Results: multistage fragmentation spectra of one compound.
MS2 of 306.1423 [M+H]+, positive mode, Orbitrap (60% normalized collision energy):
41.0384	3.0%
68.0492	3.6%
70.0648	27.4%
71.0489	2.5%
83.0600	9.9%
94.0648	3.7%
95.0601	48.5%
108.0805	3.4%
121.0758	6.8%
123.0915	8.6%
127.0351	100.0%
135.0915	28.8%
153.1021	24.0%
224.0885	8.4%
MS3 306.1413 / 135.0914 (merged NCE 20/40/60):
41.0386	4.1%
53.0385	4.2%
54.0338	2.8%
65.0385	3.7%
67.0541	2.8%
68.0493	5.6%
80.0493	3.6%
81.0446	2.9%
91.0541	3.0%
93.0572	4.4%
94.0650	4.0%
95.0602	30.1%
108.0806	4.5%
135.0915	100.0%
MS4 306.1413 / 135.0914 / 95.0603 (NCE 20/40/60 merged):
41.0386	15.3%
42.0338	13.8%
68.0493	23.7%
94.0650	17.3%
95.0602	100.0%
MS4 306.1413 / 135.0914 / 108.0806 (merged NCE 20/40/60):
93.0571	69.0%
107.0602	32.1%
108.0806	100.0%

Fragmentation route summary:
C16H18F2N3O+, minus C8H7F2NO gives C8H11N2+, minus C3H4 gives C5H7N2+
C16H18F2N3O+, minus C8H7F2NO gives C8H11N2+, minus CHN gives C7H10N+
Based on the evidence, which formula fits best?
C16H17F2N3O
Putative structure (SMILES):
Cc1cnn(CC2CN(C(=O)Cc3ccc(F)cc3F)C2)c1
